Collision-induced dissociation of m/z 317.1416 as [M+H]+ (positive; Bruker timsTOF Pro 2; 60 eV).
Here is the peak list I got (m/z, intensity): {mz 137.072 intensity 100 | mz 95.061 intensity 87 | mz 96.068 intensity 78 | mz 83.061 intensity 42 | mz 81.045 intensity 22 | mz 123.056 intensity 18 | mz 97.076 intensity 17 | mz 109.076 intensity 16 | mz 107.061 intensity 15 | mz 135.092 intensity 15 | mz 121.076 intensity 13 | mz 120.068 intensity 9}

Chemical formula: C16H17FN4O2. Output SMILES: Cn1ccnc1C1OCCCC1Nc1nc2cc(F)ccc2o1.
